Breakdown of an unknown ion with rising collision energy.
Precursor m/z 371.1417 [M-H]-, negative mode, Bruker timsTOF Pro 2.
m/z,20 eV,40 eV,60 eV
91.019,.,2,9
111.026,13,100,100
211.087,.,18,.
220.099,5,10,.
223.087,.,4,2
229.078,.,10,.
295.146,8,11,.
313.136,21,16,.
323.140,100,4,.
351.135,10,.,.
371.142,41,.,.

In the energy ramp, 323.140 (C19H19N2O3-) starts as the base peak and 111.026 (C6H4FO-) ends as it.
1. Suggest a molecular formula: C20H21FN2O4
2. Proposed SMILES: O=C(COc1ccccc1F)Nc1cccc(C(=O)N2CCC(O)CC2)c1
